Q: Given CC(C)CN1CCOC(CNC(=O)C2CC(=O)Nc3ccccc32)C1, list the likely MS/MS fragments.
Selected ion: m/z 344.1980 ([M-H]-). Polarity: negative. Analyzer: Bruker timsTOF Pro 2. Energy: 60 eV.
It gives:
116.0510 = 50 (C8H6N-)
118.0644 = 10
128.0497 = 28 (C9H6N-)
131.0347 = 4
131.0369 = 3 (C8H5NO-)
144.0451 = 100 (C9H6NO-)
146.0615 = 65 (C9H8NO-)
170.0256 = 5 (C10H4NO2-)
CCS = 179.4
